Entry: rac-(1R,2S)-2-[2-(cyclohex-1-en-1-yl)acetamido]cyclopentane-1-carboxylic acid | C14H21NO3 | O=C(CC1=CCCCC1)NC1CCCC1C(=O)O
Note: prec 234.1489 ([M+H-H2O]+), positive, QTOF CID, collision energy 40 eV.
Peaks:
{"productMz": [123.0800, 112.0764, 96.0912, 95.0882, 95.0497, 94.0662, 81.0336, 80.0625, 67.0537],
 "rel": [23, 97, 13, 18, 100, 14, 9, 8, 9],
 "assignment": ["C8H11O+", "C6H10NO+", "", "", "C6H7O+", "C6H8N+", "C5H5O+", "C6H8+", "C5H7+"]}
